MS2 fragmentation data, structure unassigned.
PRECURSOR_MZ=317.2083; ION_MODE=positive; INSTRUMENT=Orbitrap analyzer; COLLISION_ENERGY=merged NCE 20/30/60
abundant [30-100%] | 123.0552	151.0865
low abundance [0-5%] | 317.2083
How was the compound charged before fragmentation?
[M+H]+
Exact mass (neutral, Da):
316.2012
Formula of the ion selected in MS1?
C16H25N6O+
Top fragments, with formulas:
151.0865 C8H11N2O+, 123.0552 C6H7N2O+
What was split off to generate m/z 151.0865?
C8H14N4
What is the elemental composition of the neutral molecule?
C16H24N6O
Name:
1-(1-ethyl-3,5-dimethyl-1H-pyrazole-4-carbonyl)-3-[(1H-1,2,3-triazol-1-yl)methyl]piperidine
Elucidated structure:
CCn1nc(C)c(C(=O)N2CCCC(Cn3ccnn3)C2)c1C
